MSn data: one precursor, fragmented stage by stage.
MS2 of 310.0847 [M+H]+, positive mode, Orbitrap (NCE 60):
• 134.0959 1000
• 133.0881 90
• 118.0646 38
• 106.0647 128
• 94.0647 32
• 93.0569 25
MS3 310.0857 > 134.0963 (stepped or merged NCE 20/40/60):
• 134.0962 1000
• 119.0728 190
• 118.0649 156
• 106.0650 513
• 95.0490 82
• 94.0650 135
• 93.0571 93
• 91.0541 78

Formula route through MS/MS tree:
C13H16N3O4S+ -(C4H4N2O4S)-> C9H12N+
Based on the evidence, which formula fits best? C13H15N3O4S
Please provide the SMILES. CC(C)(C(=O)O)c1ccc(NS(=O)(=O)c2cnc[nH]2)cc1
Library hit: 2-[4-(1H-imidazole-4-sulfonamido)phenyl]-2-methylpropanoic acid
